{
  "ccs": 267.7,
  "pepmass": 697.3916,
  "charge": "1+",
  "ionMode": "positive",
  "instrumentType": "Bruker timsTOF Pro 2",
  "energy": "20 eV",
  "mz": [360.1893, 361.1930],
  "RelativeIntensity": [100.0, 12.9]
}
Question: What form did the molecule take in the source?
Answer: [2M+Na]+
Question: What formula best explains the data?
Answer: C17H27N3O4
Question: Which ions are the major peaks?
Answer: 360.1893 C17H27N3NaO4+
Question: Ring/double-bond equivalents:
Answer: 6
